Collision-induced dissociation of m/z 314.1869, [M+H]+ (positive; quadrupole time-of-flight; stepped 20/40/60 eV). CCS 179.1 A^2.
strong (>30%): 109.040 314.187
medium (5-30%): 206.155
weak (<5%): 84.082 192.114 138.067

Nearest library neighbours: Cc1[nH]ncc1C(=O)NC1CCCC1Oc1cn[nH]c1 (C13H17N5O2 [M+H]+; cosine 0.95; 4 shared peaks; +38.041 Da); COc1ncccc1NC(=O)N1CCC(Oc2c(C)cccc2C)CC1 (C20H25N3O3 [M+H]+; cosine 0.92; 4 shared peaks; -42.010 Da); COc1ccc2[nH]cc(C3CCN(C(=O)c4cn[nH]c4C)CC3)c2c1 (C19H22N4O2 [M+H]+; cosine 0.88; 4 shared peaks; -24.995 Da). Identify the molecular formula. C18H23N3O2. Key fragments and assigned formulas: 206.155 C13H20NO+; 109.040 C5H5N2O+; 84.082 C5H10N+. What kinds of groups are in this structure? amide, benzene ring, piperidine, pyrazole. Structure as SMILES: CCOc1ccccc1C1CCN(C(=O)c2cc(C)n[nH]2)CC1.
